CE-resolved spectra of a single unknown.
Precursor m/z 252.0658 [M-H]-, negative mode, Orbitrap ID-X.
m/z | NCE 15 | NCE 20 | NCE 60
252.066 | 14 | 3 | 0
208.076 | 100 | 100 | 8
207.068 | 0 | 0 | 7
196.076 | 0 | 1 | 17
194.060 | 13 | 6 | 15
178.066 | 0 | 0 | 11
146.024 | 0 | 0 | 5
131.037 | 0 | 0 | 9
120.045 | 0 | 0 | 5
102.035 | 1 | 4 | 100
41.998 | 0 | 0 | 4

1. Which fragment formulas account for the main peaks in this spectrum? 208.076 C14H10NO-; 196.076 C13H10NO-; 194.060 C13H8NO-; 178.066 C13H8N-
2. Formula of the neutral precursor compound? C15H11NO3
3. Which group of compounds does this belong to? Organoheterocyclic compounds > Quinolines and derivatives > Benzoquinolines
4. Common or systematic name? Cridanimod
5. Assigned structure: c12ccccc1c(=O)c1ccccc1n2CC(=O)O
